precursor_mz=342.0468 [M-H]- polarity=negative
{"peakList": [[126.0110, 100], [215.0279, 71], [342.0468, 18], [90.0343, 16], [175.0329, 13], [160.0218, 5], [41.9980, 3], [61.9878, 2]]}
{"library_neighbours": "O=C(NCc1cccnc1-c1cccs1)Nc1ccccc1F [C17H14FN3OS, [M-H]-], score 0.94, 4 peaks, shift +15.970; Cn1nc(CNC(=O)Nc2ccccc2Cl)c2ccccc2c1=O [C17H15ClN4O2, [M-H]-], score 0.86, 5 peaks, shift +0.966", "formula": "C17H14ClN3OS", "smiles": "O=C(NCc1ccnc(-c2cccs2)c1)Nc1ccccc1Cl", "instrument": "Orbitrap ID-X", "collision_energy": "stepped or merged NCE 15/20/60"}
